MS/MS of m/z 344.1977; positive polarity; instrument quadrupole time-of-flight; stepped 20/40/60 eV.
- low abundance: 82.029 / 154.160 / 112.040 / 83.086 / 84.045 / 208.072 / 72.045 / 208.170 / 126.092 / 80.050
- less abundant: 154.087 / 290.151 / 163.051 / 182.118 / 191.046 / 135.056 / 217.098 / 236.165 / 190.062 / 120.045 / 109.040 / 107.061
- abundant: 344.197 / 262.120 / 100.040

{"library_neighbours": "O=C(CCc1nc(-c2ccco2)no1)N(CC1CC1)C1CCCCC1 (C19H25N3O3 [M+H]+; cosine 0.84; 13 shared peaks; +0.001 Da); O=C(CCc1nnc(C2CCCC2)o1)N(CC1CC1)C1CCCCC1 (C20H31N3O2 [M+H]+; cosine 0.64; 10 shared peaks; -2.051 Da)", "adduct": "[M+H]+", "candidate_formulas": "C19H25N3O3 (+2.4 ppm), C15H29F3NO2P (+4.7 ppm), C19H25F4N (-5.5 ppm), C19H28ClF2N (+7.5 ppm), C13H30ClN3O5 (+8.8 ppm); 39 CHNOPSFCl formulas within 10 ppm", "formula": "C19H25N3O3", "fragments": "290.151 C15H20N3O3+, 262.120 C13H16N3O3+, 163.051 C8H7N2O2+", "smiles": "C1CC1CN(C(=O)CCc1nc(-c2ccoc2)no1)C1CCCCC1"}
